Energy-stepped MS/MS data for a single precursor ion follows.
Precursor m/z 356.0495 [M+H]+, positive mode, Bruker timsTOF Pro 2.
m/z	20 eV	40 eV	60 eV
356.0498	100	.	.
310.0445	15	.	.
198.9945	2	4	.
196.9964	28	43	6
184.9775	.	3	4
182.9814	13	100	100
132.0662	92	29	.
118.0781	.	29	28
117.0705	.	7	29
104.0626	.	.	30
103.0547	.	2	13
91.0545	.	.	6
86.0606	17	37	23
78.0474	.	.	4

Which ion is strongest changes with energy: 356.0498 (C15H19BrNO4+) at the low end, 182.9814 (C8H8Br+) at the high end.
Assigned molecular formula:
C15H18BrNO4
Any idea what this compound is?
4-[3-(4-bromo-3-methylphenyl)propanoyl]morpholine-2-carboxylic acid
Annotated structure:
Cc1cc(CCC(=O)N2CCOC(C(=O)O)C2)ccc1Br
